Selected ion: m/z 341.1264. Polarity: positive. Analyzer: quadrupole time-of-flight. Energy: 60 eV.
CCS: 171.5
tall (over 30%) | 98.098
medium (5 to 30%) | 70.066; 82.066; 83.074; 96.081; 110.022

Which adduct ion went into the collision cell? [M+H]+. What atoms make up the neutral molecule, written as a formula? C12H19F3N4O2S. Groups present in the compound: tertiary amine; sulfonamide; piperidine; pyrazole; trifluoromethyl. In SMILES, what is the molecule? CN1CCC(N(C)S(=O)(=O)c2cnn(CC(F)(F)F)c2)CC1. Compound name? N-methyl-N-(1-methylpiperidin-4-yl)-1-(2,2,2-trifluoroethyl)-1H-pyrazole-4-sulfonamide.
